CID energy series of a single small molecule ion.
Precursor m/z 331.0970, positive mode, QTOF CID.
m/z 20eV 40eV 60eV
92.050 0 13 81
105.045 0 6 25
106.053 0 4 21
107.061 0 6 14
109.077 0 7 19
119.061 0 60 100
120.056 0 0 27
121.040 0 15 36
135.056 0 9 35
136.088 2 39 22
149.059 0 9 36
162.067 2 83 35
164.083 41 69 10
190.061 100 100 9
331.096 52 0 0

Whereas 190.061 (C9H8N3O2+) is the most intense fragment under gentle conditions, 119.061 (C7H7N2+) prevails under harsh ones.
- Precursor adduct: [M+H]+
- Peak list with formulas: 190.061 C9H8N3O2+; 164.083 C8H10N3O+; 136.088 C7H10N3+; 135.056 C7H7N2O+; 120.056 C6H6N3+; 119.061 C7H7N2+; 107.061 C6H7N2+; 106.053 C6H6N2+
- Give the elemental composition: C16H15ClN4O2
- Proposed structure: Cn1nc(-c2ccco2)cc1NC(=O)NCc1cccc(Cl)c1
